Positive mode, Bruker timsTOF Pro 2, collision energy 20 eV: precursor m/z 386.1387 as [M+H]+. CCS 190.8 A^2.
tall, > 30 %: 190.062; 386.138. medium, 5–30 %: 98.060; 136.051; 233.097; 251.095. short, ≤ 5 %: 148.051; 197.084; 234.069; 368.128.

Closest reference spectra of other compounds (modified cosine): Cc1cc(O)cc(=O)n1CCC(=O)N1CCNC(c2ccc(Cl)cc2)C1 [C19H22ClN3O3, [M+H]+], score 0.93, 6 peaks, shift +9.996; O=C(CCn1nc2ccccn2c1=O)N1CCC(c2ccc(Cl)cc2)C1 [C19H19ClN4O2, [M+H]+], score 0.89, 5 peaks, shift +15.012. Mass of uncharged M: 385.1306. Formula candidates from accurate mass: C15H21FN5O4P (-0.2 ppm), C14H17F2N7O4 (+1.1 ppm), C12H25ClF4N3O2P (+1.3 ppm), C19H20ClN5O2 (+2.3 ppm), C18H21F2NO6 (-5.9 ppm); 113 CHNOPSFCl formulas within 10 ppm. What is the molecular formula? C19H20ClN5O2. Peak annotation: 251.095 C13H16ClN2O+, 190.062 C9H8N3O2+, 136.051 C6H6N3O+, 98.060 C5H8NO+. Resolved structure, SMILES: O=C(CCn1nc2ccccn2c1=O)N1CCNCC1c1cccc(Cl)c1.
